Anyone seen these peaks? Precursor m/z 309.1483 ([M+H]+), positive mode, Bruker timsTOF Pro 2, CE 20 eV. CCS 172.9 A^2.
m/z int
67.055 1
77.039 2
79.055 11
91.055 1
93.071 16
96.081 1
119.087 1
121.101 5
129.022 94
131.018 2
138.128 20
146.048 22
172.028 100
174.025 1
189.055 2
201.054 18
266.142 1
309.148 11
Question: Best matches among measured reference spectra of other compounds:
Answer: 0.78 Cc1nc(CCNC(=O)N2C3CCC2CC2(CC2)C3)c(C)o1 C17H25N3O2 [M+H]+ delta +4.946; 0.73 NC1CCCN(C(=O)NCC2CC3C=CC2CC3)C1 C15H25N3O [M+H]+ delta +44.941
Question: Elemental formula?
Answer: C15H21ClN4O
Question: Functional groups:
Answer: urea, pyrazole, aryl chloride
Question: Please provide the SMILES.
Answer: Cn1cc(Cl)c(CNC(=O)N2CC(C3CC3)C2C2CC2)n1
